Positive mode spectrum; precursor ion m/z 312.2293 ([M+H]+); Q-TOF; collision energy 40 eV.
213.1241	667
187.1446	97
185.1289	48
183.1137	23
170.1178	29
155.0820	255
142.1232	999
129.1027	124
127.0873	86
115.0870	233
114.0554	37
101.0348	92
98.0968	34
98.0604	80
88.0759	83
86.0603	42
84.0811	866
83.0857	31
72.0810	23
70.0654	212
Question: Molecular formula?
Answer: C16H29N3O3
Question: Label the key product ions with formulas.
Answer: 213.1241 C10H17N2O3+, 155.0820 C7H11N2O2+, 142.1232 C8H16NO+, 115.0870 C5H11N2O+, 84.0811 C5H10N+
Question: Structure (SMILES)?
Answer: CC1COC(C)(C)CN1CC(=O)NC(=O)NC1CCCCC1
